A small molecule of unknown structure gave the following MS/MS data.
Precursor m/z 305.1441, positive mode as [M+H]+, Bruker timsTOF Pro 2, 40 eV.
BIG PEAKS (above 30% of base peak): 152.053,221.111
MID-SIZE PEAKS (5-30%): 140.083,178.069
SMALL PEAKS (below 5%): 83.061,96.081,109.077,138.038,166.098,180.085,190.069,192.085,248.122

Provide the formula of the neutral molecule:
C15H20N4OS
Record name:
3-{4H,5H,6H-cyclopenta[d][1,3]thiazol-2-yl}-1-[(4-methyl-1,2,5-oxadiazol-3-yl)methyl]piperidine
Structure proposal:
Cc1nonc1CN1CCCC(c2nc3c(s2)CCC3)C1
